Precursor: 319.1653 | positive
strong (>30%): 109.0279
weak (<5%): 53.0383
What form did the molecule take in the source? [M+H]+
Formulas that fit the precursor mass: C17H22N2O4 (+0.2 ppm), C14H26ClF3O2 (+2.1 ppm), C12H25F3N2O2S (-2.7 ppm), C10H19F5N6 (-3.5 ppm); 18 CHNOPSFCl formulas within 5 ppm
Molecular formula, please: C17H22N2O4
Identify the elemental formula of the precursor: C17H23N2O4+
Compute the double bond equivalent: 8
Name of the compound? N-{2,2-dimethyl-3-[(5-methyl-2-furoyl)amino]propyl}-5-methyl-2-furamide
Structure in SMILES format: Cc1ccc(C(=O)NCC(C)(C)CNC(=O)c2ccc(C)o2)o1
Instrument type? Orbitrap ID-X
CE: NCE 60
